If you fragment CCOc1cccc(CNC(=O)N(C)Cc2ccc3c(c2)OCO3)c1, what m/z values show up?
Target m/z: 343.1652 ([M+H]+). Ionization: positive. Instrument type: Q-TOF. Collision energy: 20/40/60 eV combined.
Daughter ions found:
135.044; 100 = C8H7O2+ | 343.166; 11 = C19H23N2O4+ | 77.039; 9 = C6H5+ | 105.034; 6 = C7H5O+ | 79.054; 3 = C6H7+
CCS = 259.1
